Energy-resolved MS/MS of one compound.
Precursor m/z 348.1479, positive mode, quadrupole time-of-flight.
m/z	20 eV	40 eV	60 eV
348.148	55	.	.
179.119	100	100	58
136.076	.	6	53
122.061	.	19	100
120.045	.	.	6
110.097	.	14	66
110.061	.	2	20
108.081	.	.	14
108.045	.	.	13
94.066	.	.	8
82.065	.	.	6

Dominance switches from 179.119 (C10H15N2O+) to 122.061 (C7H8NO+) across the collision energy range.
Q: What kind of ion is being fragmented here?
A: [M+H]+
Q: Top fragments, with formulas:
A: 179.119 C10H15N2O+; 136.076 C8H10NO+; 122.061 C7H8NO+; 110.097 C7H12N+; 110.061 C6H8NO+; 108.081 C7H10N+; 108.045 C6H6NO+
Q: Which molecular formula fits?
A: C18H22ClN3O2
Q: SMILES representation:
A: Cc1c(Cl)cccc1NC(=O)C(C)N1CCC(c2ncco2)CC1
